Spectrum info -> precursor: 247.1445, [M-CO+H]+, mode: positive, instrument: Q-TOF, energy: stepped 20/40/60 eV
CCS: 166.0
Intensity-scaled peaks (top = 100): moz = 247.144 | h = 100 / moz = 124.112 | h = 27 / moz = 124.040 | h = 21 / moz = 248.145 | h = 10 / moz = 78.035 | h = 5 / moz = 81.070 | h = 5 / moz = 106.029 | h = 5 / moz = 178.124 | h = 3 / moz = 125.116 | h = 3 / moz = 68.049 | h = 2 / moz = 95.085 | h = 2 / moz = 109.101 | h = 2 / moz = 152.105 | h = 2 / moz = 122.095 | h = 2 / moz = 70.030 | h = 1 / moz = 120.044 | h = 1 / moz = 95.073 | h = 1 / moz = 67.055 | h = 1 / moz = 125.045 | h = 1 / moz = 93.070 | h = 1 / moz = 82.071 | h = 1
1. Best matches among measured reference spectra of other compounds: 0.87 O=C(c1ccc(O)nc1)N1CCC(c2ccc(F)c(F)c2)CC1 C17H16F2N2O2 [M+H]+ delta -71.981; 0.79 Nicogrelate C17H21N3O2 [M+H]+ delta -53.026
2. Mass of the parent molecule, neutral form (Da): 274.1317
3. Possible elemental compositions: C15H18N2O3 (+1.4 ppm), C13H20F2N2S (+2.2 ppm), C12H19FN2O4 (-2.7 ppm); 18 CHNOPSFCl formulas within 10 ppm
4. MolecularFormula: C15H18N2O3
5. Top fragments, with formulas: 124.112 C8H14N+, 124.040 C6H6NO2+, 106.029 C6H4NO+, 81.070 C6H9+, 78.035 C5H4N+
6. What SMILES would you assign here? O=C(O)c1ccc(C(=O)N2CCC3(CCCC3)C2)cn1
